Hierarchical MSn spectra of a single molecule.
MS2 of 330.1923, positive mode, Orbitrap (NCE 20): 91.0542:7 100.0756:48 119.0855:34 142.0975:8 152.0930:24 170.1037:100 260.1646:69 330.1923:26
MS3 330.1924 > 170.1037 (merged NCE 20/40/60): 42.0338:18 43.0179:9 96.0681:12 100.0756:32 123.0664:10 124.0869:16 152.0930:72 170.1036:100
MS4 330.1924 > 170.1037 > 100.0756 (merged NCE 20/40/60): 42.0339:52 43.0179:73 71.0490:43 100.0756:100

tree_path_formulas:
C17H24N5O2+ -(C11H12O)-> C6H12N5O+ -(CH2N4)-> C5H10NO+
Question: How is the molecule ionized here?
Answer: [M+H]+
Question: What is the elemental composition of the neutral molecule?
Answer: C17H23N5O2
Question: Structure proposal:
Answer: CCC(CC(=O)N1CCC(O)(c2nn[nH]n2)CC1)c1ccccc1
